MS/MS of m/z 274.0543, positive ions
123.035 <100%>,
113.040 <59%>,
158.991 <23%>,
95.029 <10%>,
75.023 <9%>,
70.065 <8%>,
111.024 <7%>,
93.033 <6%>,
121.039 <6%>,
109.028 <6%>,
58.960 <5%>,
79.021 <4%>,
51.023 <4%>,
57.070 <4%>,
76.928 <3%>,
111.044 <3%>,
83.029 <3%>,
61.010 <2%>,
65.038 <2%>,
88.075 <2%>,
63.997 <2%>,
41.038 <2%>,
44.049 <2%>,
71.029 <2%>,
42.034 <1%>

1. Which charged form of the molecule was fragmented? [M+H]+
2. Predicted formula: C11H12FNO4S
3. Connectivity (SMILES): O=C(O)C1CCCN1S(=O)(=O)c1ccccc1F
4. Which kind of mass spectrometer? Orbitrap ID-X
5. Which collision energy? NCE 60%
